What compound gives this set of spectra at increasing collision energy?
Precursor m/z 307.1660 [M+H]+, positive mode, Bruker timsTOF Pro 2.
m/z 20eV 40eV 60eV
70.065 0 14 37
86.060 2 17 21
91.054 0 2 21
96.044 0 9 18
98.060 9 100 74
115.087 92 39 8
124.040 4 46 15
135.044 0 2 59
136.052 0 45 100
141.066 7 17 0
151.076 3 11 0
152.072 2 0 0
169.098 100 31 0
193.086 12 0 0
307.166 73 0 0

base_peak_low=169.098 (C8H13N2O2+); base_peak_high=136.052 (C8H8O2+)
1. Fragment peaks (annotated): 193.086 C11H13O3+, 169.098 C8H13N2O2+, 151.076 C9H11O2+, 141.066 C6H9N2O2+, 136.052 C8H8O2+, 135.044 C8H7O2+, 124.040 C6H6NO2+, 115.087 C5H11N2O+
2. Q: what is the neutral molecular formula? C16H22N2O4
3. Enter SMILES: COc1cc(C)ccc1OCCC(=O)N1CCC(C(N)=O)C1
4. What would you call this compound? 1-[3-(2-methoxy-4-methylphenoxy)propanoyl]pyrrolidine-3-carboxamide
